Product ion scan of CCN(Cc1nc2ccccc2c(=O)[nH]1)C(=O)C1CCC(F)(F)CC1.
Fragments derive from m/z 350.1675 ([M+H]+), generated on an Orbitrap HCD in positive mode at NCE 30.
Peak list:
DOMINANT, 30-100%: 204.1130 [C11H14N3O+] | INTERMEDIATE, 5-30%: 99.0601 [C6H8F+]; 147.0550 [C8H7N2O+] | MINOR, 0-5%: 58.0649 [C3H8N+]
